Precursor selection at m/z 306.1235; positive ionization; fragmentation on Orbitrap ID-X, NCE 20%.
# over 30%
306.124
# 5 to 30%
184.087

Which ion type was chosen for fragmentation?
[M+H]+
Possible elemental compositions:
C18H15N3O2 (-0.7 ppm), C15H19ClF3N (+1.3 ppm), C10H19N5O4S (+1.5 ppm), C13H16ClN7 (+2.1 ppm), C11H12FN9O (+4.4 ppm); 19 CHNOPSFCl formulas within 5 ppm
Formula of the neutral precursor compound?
C18H15N3O2
Major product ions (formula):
184.087 C11H10N3+
If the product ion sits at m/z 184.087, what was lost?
C7H6O2
What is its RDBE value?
13
In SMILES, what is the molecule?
n1c(C)cc2n1C(c1ccc3c(c1)OCO3)Nc1ccccc1-2
What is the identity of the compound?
5-Benzo[1,3]dioxol-5-yl-2-methyl-5,6-dihydro-pyrazolo[1,5-c]quinazoline
